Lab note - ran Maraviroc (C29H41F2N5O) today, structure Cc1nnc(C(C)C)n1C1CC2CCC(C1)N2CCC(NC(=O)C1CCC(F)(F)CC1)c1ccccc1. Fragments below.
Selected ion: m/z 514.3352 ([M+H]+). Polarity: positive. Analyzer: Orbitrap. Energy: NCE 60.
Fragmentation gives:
280.1514 = 0.298 [C16H20F2NO+]
260.1450 = 0.053 [C16H19FNO+]
124.1120 = 0.104 [C8H14N+]
117.0697 = 1.000 [C9H9+]
115.0542 = 0.050 [C9H7+]
106.0650 = 0.685 [C7H8N+]
99.0603 = 0.054 [C6H8F+]
